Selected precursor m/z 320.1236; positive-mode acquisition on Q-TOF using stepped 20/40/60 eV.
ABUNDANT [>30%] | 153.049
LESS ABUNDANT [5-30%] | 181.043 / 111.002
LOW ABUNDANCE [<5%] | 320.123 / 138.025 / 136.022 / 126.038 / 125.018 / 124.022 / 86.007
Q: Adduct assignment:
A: [M+H]+
Q: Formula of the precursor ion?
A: C16H19FN3OS+
Q: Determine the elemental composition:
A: C16H18FN3OS
Q: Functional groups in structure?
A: amide; aniline nitrogen; benzene ring; pyrrolidine; thiazole; aryl fluoride
Q: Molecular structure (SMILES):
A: CN(Cc1cccc(F)c1)C(=O)C1CCCN1c1nccs1
